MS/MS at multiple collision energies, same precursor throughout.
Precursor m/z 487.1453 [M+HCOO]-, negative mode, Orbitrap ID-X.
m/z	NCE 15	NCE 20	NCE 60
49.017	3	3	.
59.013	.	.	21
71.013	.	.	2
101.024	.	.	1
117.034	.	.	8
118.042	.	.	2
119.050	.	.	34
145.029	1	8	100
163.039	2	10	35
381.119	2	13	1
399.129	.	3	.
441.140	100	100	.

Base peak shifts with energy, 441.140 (C20H25O11-) first, then 145.029 (C9H5O2-) at the top of the ramp.
Empirical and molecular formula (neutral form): C20H26O11. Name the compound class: Glycerolipids. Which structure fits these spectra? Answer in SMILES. CC(=O)OCC(COC1OC(CO)C(O)C(O)C1O)OC(=O)C=Cc1ccc(O)cc1. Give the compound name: Regaloside I. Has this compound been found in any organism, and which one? Lilium auratum.
